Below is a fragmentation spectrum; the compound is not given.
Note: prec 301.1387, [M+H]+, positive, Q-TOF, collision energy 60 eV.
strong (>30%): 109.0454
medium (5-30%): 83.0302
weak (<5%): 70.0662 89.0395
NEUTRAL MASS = 300.1308
FRAGMENTS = 109.0454 C7H6F+
DIAGNOSTIC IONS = 109.0454 = fluorobenzyl
FORMULA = C14H21FN2O2S
SMILES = CS(=O)(=O)NC1CC(NC(C)Cc2ccccc2F)C1
